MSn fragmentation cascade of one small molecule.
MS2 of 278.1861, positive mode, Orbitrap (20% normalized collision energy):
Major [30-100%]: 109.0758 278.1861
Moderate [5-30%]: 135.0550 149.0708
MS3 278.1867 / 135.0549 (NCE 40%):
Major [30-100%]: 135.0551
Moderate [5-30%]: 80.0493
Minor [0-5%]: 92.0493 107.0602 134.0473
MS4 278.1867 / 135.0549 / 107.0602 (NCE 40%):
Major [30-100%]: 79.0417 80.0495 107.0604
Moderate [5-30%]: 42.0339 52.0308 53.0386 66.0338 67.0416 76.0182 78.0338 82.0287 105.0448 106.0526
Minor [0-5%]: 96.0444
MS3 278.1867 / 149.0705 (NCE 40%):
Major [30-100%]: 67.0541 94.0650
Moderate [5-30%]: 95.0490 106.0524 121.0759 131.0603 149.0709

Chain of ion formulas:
C15H24N3O2+, minus C8H17NO gives C7H7N2O+, minus CO gives C6H7N2+
C15H24N3O2+, minus C7H15NO gives C8H9N2O+
Adduct: [M+H]+
Formula: C15H23N3O2
Smiles: Cc1cc(NC(=O)NC2CC(C)(C)OC2(C)C)ccn1
